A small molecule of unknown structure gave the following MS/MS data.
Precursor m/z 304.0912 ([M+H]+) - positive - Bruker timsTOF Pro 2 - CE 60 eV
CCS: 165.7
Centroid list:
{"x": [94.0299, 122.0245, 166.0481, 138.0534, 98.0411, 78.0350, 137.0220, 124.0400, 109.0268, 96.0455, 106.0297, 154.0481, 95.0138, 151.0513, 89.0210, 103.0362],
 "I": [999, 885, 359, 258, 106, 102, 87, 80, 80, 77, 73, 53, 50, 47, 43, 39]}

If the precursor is [M+H]+, then M = 304.0912 - 1.0073 = 303.0839 Da.
Taking C12H12F3N3O3 from the 47 candidates at 10 ppm (+2.8 ppm error, RDBE 7).
Product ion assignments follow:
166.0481 C6H7F3NO+, loss of C6H6N2O2
154.0481 C5H7F3NO+, loss of C7H6N2O2
138.0534 C5H7F3N+, loss of C7H6N2O3
137.0220 C5H4F3O+, loss of C7H9N3O2
109.0268 C4H4F3+, loss of C8H9N3O3
103.0362 C5H5F2+, loss of C7H8FN3O3
89.0210 C4H3F2+, loss of C8H10FN3O3
Substructure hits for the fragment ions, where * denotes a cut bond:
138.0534 *C1CN(*)CC1C(F)(F)F
This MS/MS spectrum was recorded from NC(=O)C1CN(C(=O)c2ccc(O)nc2)CC1C(F)(F)F, which has the formula C12H12F3N3O3.
Exact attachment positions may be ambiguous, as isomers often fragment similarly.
